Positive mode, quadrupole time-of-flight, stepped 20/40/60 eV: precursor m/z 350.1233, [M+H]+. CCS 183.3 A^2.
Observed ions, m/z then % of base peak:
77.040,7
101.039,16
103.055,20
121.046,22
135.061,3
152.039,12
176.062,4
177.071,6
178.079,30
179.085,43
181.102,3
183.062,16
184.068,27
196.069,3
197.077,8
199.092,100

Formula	C18H20FNO3S
Smiles	CCS(=O)(=O)CC(=O)NC(Cc1ccccc1)c1ccccc1F
